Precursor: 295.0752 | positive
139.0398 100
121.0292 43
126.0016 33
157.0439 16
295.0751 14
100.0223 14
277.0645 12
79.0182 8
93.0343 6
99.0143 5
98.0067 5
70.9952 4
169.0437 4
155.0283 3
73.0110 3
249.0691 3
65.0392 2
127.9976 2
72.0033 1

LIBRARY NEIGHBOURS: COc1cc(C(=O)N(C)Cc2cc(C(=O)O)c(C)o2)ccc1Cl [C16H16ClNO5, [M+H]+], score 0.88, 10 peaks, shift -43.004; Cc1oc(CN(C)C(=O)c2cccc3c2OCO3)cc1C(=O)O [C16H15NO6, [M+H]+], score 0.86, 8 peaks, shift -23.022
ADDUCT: [M+H]+
FORMULA: C13H14N2O4S
FRAGMENTS: 157.0439 C6H9N2OS+, 139.0398 C7H7O3+, 126.0016 C5H4NOS+, 121.0292 C7H5O2+, 100.0223 C4H6NS+
RDBE: 8
NAME: 2-methyl-5-{[N-methyl-1-(4-methyl-1,3-thiazol-5-yl)formamido]methyl}furan-3-carboxylic acid
SMILES: Cc1ncsc1C(=O)N(C)Cc1cc(C(=O)O)c(C)o1
INSTRUMENT: Bruker timsTOF Pro 2
COLLISION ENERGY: stepped 20/40/60 eV
CCS: 168.1
